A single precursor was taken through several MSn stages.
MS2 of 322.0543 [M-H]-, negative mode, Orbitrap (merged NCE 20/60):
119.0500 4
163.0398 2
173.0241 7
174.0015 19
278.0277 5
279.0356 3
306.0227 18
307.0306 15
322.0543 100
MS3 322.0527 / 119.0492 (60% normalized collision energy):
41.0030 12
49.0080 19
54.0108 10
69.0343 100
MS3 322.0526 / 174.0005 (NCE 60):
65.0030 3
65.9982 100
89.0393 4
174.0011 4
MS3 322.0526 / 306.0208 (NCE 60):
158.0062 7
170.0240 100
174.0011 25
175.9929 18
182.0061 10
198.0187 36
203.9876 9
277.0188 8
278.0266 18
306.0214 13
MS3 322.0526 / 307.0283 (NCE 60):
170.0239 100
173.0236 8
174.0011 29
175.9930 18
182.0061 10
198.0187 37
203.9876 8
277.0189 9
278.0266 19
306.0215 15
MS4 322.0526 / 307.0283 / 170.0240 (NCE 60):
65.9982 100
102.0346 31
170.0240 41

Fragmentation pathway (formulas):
C18H12NO3S-, minus CH4 gives C17H8NO3S-
Formula: C18H13NO3S
Class: Organoheterocyclic compounds > Benzopyrans > 1-benzopyrans
Smiles: CCc1cc2c(=O)c(-c3nc4ccccc4s3)coc2cc1O
